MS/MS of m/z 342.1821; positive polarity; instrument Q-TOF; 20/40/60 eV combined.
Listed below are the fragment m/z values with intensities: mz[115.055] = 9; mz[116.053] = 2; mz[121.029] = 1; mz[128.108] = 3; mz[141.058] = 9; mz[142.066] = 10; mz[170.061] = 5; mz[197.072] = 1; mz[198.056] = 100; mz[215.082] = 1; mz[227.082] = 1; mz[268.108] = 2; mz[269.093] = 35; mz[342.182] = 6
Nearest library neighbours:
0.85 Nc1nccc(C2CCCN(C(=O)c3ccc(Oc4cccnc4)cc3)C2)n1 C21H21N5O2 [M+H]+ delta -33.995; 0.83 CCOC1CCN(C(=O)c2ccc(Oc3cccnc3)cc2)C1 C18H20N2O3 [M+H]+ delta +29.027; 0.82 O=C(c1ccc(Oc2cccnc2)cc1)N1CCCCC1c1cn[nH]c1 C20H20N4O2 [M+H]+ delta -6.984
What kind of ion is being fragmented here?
[M+H]+
Elemental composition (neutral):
C19H23N3O3
What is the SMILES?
CC(CC)NC(=O)CCNC(=O)c1ccc(Oc2cccnc2)cc1
Compound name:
N-(butan-2-yl)-3-{[4-(pyridin-3-yloxy)phenyl]formamido}propanamide
